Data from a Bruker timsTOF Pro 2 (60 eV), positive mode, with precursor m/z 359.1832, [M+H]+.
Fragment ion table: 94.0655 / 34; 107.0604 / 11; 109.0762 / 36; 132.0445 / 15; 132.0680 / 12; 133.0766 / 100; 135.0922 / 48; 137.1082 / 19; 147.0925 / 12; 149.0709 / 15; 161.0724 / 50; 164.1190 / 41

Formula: C17H22N6O3
Smiles: Cc1c(C2C(C(=O)N(C)Cc3ncon3)CC(=O)N2C2CC2)cnn1C
